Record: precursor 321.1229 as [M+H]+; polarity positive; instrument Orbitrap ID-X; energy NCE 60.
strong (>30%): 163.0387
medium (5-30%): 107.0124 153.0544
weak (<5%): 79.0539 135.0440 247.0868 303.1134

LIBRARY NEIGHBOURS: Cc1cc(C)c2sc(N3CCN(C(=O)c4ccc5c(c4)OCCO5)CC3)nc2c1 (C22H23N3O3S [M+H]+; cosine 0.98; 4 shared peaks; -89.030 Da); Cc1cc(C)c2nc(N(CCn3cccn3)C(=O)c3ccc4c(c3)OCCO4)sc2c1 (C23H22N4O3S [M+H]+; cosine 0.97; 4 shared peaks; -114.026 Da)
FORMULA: C19H16N2O3
SMILES: Cc1ccc2cccc(NC(=O)c3ccc4c(c3)OCCO4)c2n1
